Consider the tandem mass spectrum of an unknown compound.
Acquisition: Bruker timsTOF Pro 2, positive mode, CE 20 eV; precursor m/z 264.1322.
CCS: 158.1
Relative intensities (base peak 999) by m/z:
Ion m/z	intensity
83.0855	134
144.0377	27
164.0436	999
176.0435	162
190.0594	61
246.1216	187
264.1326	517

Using [M+H]+, the arithmetic 264.1322 - 1.0073 gives 263.1249 Da for M.
Formula: C11H16F3N3O, +1.4 ppm, RDBE 4 (one of 12 candidates at 10 ppm).
Consistent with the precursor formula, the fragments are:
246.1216 C11H15F3N3+, loss of water (H2O)
190.0594 C7H7F3N3+, loss of C4H10O
176.0435 C6H5F3N3+, loss of C5H12O
164.0436 C5H5F3N3+, loss of C6H12O
83.0855 C6H11+, loss of C5H6F3N3O
Fragment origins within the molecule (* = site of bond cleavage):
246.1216 *CC(CC(C)C)Nc1nccc(C(F)(F)F)n1
176.0435 *C(*)Nc1nccc(C(F)(F)F)n1
164.0436 *Nc1nccc(C(F)(F)F)n1
83.0855 *CC(*)CC(C)C
Spectrum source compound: CC(C)CC(CO)Nc1nccc(C(F)(F)F)n1, C11H16F3N3O.
